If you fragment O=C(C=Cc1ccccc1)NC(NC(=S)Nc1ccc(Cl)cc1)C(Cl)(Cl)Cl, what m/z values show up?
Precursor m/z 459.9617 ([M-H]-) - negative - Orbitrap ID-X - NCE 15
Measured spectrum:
weak [0-5%] at m/z 312.892 342.046.
medium [5-30%] at m/z 151.007 171.057 173.072.
strong [30-100%] at m/z 255.009 352.030 388.007.
